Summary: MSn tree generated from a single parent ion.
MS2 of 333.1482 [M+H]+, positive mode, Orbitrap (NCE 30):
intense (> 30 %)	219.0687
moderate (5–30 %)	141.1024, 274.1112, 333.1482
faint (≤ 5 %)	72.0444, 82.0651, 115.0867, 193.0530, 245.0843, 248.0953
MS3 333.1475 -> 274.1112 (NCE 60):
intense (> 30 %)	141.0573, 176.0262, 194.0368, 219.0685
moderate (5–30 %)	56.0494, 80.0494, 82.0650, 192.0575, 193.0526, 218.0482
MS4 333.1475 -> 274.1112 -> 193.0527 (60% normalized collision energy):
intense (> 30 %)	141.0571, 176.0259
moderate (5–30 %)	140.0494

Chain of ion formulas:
C17H22ClN4O+ -(C2H5NO)-> C15H17ClN3+ -(C5H7N)-> C10H10ClN2+
1. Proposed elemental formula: C17H21ClN4O
2. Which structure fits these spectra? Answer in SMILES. C1CN(CC(=O)NC)CCN1c1ccc2ccc(Cl)c(C)c2n1
